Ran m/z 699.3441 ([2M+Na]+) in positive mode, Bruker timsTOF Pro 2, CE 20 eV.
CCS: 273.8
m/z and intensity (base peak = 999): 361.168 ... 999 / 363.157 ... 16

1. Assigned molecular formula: C16H26N4O2S
